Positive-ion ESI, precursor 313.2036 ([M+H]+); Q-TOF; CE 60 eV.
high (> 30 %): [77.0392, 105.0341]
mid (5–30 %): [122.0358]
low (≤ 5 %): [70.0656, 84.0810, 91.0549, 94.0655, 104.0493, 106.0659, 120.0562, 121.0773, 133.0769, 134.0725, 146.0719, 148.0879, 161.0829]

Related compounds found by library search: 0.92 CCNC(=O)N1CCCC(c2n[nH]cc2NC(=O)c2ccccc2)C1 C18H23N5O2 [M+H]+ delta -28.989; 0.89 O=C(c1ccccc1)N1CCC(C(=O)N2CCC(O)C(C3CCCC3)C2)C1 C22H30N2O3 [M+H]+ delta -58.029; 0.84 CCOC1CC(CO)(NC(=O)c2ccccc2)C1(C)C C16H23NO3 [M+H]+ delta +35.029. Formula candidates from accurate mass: C15H25FN4O2 (+0.5 ppm), C18H24N4O (+4.2 ppm), C8H22F2N10O (+5.5 ppm), C13H24F4N4 (+8.4 ppm); 18 CHNOPSFCl formulas within 10 ppm. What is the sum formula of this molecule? C18H24N4O. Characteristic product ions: 105.0341 = benzoyl, 77.0392 = phenyl. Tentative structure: CC(C)N1CCCC(c2n[nH]cc2NC(=O)c2ccccc2)C1.
